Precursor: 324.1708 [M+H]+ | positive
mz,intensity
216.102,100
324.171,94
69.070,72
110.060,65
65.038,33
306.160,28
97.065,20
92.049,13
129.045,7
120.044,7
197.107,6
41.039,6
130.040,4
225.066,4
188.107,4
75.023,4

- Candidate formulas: C19H21N3O2 (+0.5 ppm), C14H24F3N3S (-2.4 ppm), C14H22ClN7 (+3.1 ppm); 14 CHNOPSFCl formulas within 5 ppm
- What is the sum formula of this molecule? C19H21N3O2
- PRECURSOR_FORMULA: C19H22N3O2+
- What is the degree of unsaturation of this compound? 11
- Annotated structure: C1(C(=O)Nc2cccc(C(=O)Nc3cc(C)ccn3)c2)CCCC1
- Which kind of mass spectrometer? Orbitrap ID-X, MSn scans merged into one pseudo-MS2
- CE: NCE 20/40/45/60 merged
